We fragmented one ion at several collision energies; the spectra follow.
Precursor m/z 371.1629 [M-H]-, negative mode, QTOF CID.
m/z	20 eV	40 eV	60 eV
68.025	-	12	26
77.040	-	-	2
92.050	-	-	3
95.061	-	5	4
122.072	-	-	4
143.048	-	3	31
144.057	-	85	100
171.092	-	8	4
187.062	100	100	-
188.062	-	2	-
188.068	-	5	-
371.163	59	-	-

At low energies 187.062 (C9H7N4O-) dominates the spectrum; 144.057 (C8H6N3-) does so at high energies.
{"fragments": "187.062 C9H7N4O-, 144.057 C8H6N3-, 68.025 C2H2N3-", "formula": "C21H20N6O", "name": "N-[(3,5-dimethyl-1-phenyl-1H-pyrazol-4-yl)methyl]-4-(1H-1,2,4-triazol-1-yl)benzamide", "smiles": "Cc1nn(-c2ccccc2)c(C)c1CNC(=O)c1ccc(-n2cncn2)cc1"}
